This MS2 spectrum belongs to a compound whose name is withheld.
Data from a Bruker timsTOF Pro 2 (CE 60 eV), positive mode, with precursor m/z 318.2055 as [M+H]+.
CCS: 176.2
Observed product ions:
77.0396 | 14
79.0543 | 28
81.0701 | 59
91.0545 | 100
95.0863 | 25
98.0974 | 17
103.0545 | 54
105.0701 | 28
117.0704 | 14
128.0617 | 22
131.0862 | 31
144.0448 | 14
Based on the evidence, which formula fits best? C19H27NO3. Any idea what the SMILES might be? O=C(CC1(O)CCCCC1)NC1(c2ccccc2)CCOCC1.
